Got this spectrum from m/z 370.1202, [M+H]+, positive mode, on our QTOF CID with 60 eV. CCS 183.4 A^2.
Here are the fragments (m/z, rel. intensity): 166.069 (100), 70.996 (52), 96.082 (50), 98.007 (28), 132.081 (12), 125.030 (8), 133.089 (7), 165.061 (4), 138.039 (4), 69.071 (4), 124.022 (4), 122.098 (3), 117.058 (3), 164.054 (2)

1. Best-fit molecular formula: C17H18F3N3OS
2. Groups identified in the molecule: thiazole, trifluoromethyl
3. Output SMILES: O=c1c(C(F)(F)F)cc(C2CC2)nn1Cc1csc(C2CCCC2)n1
